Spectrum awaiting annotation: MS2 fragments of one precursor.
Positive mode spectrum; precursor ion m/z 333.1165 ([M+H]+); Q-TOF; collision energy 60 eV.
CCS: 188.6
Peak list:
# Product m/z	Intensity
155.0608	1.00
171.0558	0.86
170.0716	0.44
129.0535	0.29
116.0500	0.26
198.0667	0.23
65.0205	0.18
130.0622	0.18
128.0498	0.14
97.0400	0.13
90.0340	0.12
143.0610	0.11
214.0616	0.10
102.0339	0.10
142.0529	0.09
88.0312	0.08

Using [M+H]+, the arithmetic 333.1165 - 1.0073 gives 332.1092 Da for M.
There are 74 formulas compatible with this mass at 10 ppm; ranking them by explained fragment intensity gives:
C16H14F2N4O2 +2.2 ppm, 100%
C9H14F2N10S +0.2 ppm, 96%
C11H12N10O3 -0.5 ppm, 96%
C18H18ClFN2O +0.2 ppm, 83%
C17H18FN2O2P +0.7 ppm, 83%
C16H14F2N4O2 (+2.2 ppm, RDBE 11) gives the best fit to the product ions.
Working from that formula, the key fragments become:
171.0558 C10H7N2O+, loss of C6H8F2N2O
155.0608 C10H7N2+, loss of C6H8F2N2O2
143.0610 C6H8FN2O+, loss of C10H7FN2O
142.0529 C9H6N2+, loss of C7H9F2N2O2
97.0400 C4H5N2O+, loss of C12H10F2N2O
Fragment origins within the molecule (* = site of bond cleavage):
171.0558 *c1ccc(Oc2ncccn2)cc1
97.0400 *Oc1ncccn1
Note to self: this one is CC(C)(c1nc(-c2ccc(Oc3ncccn3)cc2)no1)C(F)F, C16H14F2N4O2.
